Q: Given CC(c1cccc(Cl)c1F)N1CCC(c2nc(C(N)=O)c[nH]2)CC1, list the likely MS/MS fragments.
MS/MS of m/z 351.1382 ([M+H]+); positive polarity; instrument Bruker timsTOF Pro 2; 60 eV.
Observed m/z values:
strong (>30%): 178.0983 [C9H12N3O+] 176.0831 157.0224 [C8H7ClF+] 137.0161 122.0723 121.0451 [C8H6F+] 102.0467 101.0393
CCS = 179.4
